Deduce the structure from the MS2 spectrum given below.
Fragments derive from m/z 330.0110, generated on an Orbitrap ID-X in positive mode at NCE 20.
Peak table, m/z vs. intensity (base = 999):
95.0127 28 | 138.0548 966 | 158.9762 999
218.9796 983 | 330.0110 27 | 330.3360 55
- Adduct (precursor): [M+H]+
- Monoisotopic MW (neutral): 329.0044
- Deduce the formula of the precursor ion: C14H14Cl2NO2S+
- Fragment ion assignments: 218.9796 C9H9Cl2S+; 158.9762 C7H5Cl2+; 138.0548 C7H8NO2+
- Assign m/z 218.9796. C9H9Cl2S+
- Interpret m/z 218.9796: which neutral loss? C5H5NO2
- Based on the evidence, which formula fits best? C14H13Cl2NO2S
- Double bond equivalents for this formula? 8
- Contained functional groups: amide; thioether; benzene ring; furan; aryl chloride
- Suggested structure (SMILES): O=C(NCCSCc1c(Cl)cccc1Cl)c1ccco1
